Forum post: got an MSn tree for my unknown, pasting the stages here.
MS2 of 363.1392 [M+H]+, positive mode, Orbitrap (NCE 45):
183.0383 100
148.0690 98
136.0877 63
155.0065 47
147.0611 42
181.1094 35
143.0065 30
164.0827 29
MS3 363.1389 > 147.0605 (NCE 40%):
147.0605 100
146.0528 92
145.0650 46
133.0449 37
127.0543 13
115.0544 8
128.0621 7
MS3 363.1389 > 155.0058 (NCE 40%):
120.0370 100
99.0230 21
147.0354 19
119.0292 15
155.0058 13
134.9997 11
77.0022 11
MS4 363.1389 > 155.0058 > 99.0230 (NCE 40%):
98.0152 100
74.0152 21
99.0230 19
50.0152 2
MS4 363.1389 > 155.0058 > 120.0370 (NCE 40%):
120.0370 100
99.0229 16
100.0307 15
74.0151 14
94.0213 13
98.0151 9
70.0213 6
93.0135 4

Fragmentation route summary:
C18H21ClFN4O+ -(C8H13ClN4O)-> C10H8F+
C18H21ClFN4O+ -(C10H16N4O)-> C8H5ClF+ -(ClFH2)-> C8H3+
C18H21ClFN4O+ -(C10H16N4O)-> C8H5ClF+ -(Cl)-> C8H5F+
Question: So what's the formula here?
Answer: C18H20ClFN4O
Question: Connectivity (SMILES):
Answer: Cc1nnc2n1CC(C(=O)NCC1(c3ccc(F)cc3Cl)CC1)CC2
